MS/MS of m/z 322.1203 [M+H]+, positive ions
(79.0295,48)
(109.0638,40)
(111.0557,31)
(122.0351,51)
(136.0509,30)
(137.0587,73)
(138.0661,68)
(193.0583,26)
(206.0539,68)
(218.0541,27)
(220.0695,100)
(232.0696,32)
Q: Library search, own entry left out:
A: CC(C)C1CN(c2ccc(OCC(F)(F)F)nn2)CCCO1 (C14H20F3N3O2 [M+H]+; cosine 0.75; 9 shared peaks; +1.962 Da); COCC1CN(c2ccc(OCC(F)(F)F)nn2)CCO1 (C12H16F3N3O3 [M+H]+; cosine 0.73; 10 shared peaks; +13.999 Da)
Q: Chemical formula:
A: C13H18F3N3OS
Q: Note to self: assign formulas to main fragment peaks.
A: 220.0695 C8H9F3N3O+, 206.0539 C7H7F3N3O+, 138.0661 C6H8N3O+, 122.0351 C5H4N3O+, 79.0295 C4H3N2+
Q: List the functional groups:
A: thioether, piperidine, trifluoromethyl
Q: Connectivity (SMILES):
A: CSCC1CCCN(c2ccc(OCC(F)(F)F)nn2)C1
Q: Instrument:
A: Bruker timsTOF Pro 2
Q: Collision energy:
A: 60 eV
Q: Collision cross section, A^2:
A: 169.1
